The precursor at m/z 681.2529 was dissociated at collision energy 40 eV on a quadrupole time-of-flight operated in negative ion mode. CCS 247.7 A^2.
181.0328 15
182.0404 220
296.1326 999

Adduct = [2M-H]-
Formula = C16H23NO5S
Fragments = 296.1326 C15H22NO3S-, 182.0404 C9H10O2S-
Groups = carboxylic acid, sulfonamide, benzene ring, morpholine
Smiles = CC1OCCN(S(=O)(=O)c2ccc(C(C)(C)C(=O)O)cc2)C1C
